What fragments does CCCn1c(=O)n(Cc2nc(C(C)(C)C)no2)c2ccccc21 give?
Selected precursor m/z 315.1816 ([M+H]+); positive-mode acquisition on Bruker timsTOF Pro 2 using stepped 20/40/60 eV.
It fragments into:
large	189.103, 315.182
medium	119.061, 135.056, 147.056, 177.103, 204.114, 217.098
Collision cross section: 177.0
